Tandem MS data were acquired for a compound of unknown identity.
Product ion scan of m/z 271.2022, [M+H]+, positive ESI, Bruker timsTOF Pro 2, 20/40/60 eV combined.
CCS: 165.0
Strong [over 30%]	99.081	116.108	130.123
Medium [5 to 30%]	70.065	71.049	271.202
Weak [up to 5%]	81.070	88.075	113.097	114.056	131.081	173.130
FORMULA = C14H26N2O3
SMILES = CC(C)OC1CC(NC(=O)NC2(C)CCCOC2)C1
